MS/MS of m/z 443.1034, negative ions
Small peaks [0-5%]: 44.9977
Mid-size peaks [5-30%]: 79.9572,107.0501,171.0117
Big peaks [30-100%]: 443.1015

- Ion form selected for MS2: [M+Cl]-
- Molecular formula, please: C21H25ClO6
- Interpreted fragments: 107.0501 C7H7O-
- Output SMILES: CCOc1ccc(Cc2cc(C3OC(CO)C(O)C(O)C3O)ccc2Cl)cc1
- Assigned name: Dapagliflozin
- Instrument: Orbitrap ID-X, MSn scans merged into one pseudo-MS2
- Energy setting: stepped or merged NCE 15/20/40/60
